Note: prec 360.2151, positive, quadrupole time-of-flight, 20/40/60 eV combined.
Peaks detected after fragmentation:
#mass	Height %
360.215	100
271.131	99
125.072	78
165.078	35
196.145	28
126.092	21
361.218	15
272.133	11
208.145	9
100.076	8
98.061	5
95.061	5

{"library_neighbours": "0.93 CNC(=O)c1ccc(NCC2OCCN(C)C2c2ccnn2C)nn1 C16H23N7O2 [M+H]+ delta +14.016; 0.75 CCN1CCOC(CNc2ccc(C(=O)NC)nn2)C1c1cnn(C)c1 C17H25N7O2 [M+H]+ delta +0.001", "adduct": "[M+H]+", "formula": "C17H25N7O2", "fragments": "271.131 C13H15N6O+; 196.145 C10H18N3O+; 165.078 C7H9N4O+; 126.092 C7H12NO+; 125.072 C6H9N2O+", "smiles": "CCN1CCOC(CNc2ccc(C(=O)NC)nn2)C1c1ccnn1C"}
